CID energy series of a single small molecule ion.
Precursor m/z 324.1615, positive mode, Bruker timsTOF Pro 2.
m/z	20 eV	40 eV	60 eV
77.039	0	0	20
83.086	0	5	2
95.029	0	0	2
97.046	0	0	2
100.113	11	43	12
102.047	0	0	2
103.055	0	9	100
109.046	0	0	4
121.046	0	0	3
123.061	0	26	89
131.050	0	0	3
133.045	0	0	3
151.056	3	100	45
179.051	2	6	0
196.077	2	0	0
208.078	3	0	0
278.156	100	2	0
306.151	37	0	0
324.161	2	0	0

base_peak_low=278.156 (C16H21FNO2+); base_peak_high=103.055 (C8H7+)
ADDUCT: [M+H]+
FORMULA: C17H22FNO4
SMILES: c12cc(F)ccc1CC(C(=O)NCC(CC)(CC)C(=O)O)CO2
NAME: 2-ethyl-2-{[(7-fluoro-3,4-dihydro-2H-1-benzopyran-3-yl)formamido]methyl}butanoic acid
